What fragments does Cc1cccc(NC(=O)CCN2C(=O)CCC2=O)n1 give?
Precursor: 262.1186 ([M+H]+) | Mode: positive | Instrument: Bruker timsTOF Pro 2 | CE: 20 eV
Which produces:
+ [up to 5%] | 112.0397 [C5H6NO2+], 145.0764 [C9H9N2+]
++ [5 to 30%] | 109.0765 [C6H9N2+], 126.0554 [C6H8NO2+], 163.0871 [C9H11N2O+], 244.1084 [C13H14N3O2+]
+++ [over 30%] | 154.0504 [C7H8NO3+], 262.1192 [C13H16N3O3+]
